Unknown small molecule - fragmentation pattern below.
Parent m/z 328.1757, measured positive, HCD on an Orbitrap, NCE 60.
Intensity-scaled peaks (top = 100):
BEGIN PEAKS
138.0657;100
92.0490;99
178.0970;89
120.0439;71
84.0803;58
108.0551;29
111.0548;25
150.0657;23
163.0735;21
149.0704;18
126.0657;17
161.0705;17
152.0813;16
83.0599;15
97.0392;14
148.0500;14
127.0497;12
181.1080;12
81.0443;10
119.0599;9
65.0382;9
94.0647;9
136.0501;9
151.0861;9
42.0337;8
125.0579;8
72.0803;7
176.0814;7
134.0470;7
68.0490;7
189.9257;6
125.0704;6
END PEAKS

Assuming [M+H]+, what neutral mass results? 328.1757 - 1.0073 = 327.1684 Da.
5 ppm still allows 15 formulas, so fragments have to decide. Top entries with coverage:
C16H25NO6 +0.7 ppm, 35%
C12H22ClN9 -0.8 ppm, 55%
C17H29NOS2 -1.9 ppm, 35%
C17H21N5O2 -3.4 ppm, 99%
Of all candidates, C17H21N5O2 explains the product ions best (-3.4 ppm, RDBE 10).
Identify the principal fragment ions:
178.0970 C9H12N3O+, loss of C8H10N2O
163.0735 C8H9N3O+, loss of C9H13N2O
150.0657 C7H8N3O+, loss of C10H14N2O
138.0657 C6H8N3O+, loss of C11H14N2O
120.0439 C7H6NO+, loss of C10H16N4O
111.0548 C5H7N2O+, loss of C12H15N3O
108.0551 C5H6N3+, loss of C12H16N2O2
92.0490 C6H6N+, loss of C11H16N4O2
84.0803 C5H10N+, loss of C12H12N4O2
Candidate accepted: COc1nccnc1N1CCC(N(C)C(=O)Cc2cccnc2)C1, C17H21N5O2.
